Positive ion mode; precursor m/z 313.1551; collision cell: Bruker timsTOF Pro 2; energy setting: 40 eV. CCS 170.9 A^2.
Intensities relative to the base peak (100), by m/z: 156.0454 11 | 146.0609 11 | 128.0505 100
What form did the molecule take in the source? [M+H]+. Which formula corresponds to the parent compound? C18H20N2O3. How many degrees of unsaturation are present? 10. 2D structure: O=C(O)CCC1CCCN(C(=O)c2cc3ccccc3cn2)C1. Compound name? 3-[1-(isoquinoline-3-carbonyl)piperidin-3-yl]propanoic acid.
